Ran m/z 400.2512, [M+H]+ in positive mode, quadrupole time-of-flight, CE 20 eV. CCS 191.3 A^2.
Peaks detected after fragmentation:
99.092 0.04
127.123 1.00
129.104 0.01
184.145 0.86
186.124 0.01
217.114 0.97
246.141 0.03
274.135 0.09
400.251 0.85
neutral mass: 399.2434
candidate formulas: C13H33N7O7 (-0.6 ppm), C22H30FN5O (+1.2 ppm), C23H39Cl2N (-5.1 ppm); 42 CHNOPSFCl formulas within 10 ppm
formula: C22H30FN5O
fragments: 274.135 C15H17FN3O+, 217.114 C13H14FN2+, 184.145 C9H18N3O+, 127.123 C7H15N2+, 99.092 C5H11N2+
smiles: CC1(C)CN(C(=O)C(C)(C)N2CCNCC2)C1c1nccn1-c1ccc(F)cc1
